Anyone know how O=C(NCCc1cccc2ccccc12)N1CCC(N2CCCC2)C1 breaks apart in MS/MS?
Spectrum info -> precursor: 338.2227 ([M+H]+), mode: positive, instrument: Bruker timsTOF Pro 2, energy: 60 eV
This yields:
70.065 37%; 84.081 36%; 96.081 24%; 97.040 14%; 113.108 27%; 124.112 32%; 139.087 100%; 155.087 28%
